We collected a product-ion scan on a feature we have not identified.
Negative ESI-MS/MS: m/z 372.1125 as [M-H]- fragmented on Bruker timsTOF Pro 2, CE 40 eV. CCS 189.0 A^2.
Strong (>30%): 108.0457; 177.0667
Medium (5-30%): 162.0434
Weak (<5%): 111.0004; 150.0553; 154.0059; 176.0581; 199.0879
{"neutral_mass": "373.1193", "precursor_ion": "C19H19ClN3O3-", "fragments": "177.0667 C9H9N2O2-; 108.0457 C6H6NO-", "formula": "C19H20ClN3O3", "rdbe": "11", "groups": "amide; phenol; benzene ring; pyridine; aryl chloride", "smiles": "Cc1cc(O)nc(C(=O)N2CCCN(C(=O)c3ccc(Cl)cc3)CC2)c1", "name": "6-[4-(4-chlorobenzoyl)-1,4-diazepane-1-carbonyl]-4-methylpyridin-2-ol"}
